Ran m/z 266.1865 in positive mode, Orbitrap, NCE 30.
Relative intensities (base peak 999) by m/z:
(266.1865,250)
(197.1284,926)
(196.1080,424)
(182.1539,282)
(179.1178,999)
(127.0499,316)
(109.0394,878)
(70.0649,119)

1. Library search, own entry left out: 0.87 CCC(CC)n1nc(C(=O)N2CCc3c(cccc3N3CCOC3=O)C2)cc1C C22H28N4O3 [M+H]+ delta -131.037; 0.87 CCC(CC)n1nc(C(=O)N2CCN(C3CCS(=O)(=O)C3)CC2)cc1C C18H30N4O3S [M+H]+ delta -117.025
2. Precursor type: [M+H]+
3. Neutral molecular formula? C14H23N3O2
4. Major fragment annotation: 196.1080 C9H14N3O2+; 179.1178 C10H15N2O+; 109.0394 C5H5N2O+
5. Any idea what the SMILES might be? CCC(CC)n1nc(C(=O)N2CC(C)(O)C2)cc1C
